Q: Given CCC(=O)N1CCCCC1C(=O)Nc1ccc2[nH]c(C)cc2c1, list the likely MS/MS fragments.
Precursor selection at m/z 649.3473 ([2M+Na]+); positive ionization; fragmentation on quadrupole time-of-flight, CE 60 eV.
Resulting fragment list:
strong (>30%): 318.1586 [C18H21N3NaO+] 336.1691 [C18H23N3NaO2+]
medium (5-30%): 185.1071 [C12H13N2+] 190.0841 [C9H13NNaO2+]
weak (<5%): 152.0692 [C6H11NNaO2+] 179.0586 [C10H8N2Na+]
Ion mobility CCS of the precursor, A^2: 249.0
